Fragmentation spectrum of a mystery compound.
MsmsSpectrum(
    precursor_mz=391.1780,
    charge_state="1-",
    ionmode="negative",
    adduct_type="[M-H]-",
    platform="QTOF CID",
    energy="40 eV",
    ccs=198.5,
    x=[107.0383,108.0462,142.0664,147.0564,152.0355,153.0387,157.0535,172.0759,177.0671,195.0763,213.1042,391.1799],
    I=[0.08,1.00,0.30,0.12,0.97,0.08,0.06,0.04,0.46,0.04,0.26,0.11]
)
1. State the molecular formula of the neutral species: C22H24N4O3
2. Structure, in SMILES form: O=c1cc(C)[nH]cc1C(=O)N1CCOCC1c1c(C)nn(-c2ccccc2)c1C
3. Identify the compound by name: 5-[3-(3,5-dimethyl-1-phenyl-1H-pyrazol-4-yl)morpholine-4-carbonyl]-2-methyl-1,4-dihydropyridin-4-one
